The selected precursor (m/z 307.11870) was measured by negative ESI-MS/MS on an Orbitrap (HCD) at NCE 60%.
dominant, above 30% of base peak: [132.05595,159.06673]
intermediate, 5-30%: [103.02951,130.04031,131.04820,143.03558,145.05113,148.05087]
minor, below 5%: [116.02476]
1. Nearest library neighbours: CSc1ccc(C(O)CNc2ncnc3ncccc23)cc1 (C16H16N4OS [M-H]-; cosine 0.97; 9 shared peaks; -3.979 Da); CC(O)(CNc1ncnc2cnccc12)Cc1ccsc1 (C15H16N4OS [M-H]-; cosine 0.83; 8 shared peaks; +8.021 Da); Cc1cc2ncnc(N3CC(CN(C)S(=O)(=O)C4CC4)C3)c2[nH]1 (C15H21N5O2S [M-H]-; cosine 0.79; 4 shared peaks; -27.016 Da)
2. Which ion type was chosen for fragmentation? [M-H]-
3. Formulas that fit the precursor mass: C10H21N4O5P (+3.3 ppm), C17H16N4O2 (-4.4 ppm), C8H18FN8O2P (-4.7 ppm); 20 CHNOPSFCl formulas within 5 ppm
4. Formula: C17H16N4O2
5. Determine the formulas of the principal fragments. 159.06673 C8H7N4-, 145.05113 C7H5N4-, 143.03558 C7H3N4-, 132.05595 C7H6N3-, 130.04031 C7H4N3-
6. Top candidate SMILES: OC(CNc1ncnc2ncccc12)c1ccc2c(c1)CCO2
